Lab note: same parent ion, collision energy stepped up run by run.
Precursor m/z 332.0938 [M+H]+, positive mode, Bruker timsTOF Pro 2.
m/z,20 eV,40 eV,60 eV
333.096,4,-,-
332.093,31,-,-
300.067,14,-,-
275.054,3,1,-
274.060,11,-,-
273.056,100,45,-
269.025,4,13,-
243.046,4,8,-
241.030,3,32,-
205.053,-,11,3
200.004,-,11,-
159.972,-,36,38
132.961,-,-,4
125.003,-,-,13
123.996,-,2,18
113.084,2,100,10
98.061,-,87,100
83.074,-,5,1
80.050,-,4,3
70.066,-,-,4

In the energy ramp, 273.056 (C12H15Cl2N2O+) starts as the base peak and 98.061 (C5H8NO+) ends as it.
1. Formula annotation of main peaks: 300.067 C13H16Cl2N3O+, 273.056 C12H15Cl2N2O+, 269.025 C12H11Cl2N2O+, 241.030 C11H11Cl2N2+, 205.053 C11H10ClN2+, 200.004 C9H8Cl2N+, 159.972 C6H4Cl2N+, 123.996 C6H3ClN+
2. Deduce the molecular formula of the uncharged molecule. C14H19Cl2N3O2
3. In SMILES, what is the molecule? CNC(=O)C1(COC)CCCN1Cc1ncc(Cl)cc1Cl
